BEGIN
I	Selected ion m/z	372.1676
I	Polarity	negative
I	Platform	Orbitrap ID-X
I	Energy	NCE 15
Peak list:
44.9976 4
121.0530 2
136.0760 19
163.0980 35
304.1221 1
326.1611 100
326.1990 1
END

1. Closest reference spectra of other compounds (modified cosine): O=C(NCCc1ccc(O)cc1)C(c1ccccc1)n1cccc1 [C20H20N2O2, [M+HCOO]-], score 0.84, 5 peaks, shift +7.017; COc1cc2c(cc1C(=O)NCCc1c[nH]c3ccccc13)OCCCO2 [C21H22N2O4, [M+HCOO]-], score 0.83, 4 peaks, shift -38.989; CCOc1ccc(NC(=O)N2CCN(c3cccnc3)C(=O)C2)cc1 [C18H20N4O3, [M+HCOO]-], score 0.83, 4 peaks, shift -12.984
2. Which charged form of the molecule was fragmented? [M+HCOO]-
3. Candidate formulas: C17H21N5O2 (-0.4 ppm), C17H29NOS2 (+1.0 ppm), C9H23ClFN9O (-1.3 ppm), C14H30FNO2S2 (-2.5 ppm); 14 CHNOPSFCl formulas within 5 ppm
4. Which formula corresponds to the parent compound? C17H21N5O2
5. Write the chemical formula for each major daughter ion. 326.1611 C17H20N5O2-
6. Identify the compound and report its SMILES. COc1ccc(C)cc1NC(=O)Nc1cnc(N2CCCC2)nc1
